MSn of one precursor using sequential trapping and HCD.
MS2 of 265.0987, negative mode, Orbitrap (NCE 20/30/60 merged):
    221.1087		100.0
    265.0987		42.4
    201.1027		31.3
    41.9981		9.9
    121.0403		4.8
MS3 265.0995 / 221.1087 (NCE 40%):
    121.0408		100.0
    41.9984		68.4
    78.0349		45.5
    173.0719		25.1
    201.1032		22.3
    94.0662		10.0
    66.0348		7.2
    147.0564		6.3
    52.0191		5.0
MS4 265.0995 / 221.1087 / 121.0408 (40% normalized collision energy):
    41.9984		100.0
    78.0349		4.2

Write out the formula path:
C13H14FN2O3-, minus CO2 gives C12H14FN2O-, minus C6H9F gives C6H5N2O-
1. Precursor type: [M-H]-
2. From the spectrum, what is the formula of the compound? C13H15FN2O3
3. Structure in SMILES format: O=C(O)c1cncc(C(=O)NC2CCCCC2F)c1
